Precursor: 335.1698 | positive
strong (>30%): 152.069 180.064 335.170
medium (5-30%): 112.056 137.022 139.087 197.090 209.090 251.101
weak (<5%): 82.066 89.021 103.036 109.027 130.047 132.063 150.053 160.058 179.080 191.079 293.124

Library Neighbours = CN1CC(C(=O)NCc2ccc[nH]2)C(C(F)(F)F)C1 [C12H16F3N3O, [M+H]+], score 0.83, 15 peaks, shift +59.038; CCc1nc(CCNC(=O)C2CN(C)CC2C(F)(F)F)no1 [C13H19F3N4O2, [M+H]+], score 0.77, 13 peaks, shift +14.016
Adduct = [M+H]+
Candidate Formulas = C14H21F3N4O2 (+2.6 ppm), C20H19FN4 (+9.4 ppm), C12H20F6N4 (+9.9 ppm); 37 CHNOPSFCl formulas within 10 ppm
Formula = C14H21F3N4O2
Fragments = 197.090 C7H12F3N2O+, 180.064 C7H9F3NO+, 152.069 C6H9F3N+
Smiles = CC(C)c1noc(CCNC(=O)C2CN(C)CC2C(F)(F)F)n1
Instrument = Bruker timsTOF Pro 2
Collision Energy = stepped 20/40/60 eV
Ccs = 174.0
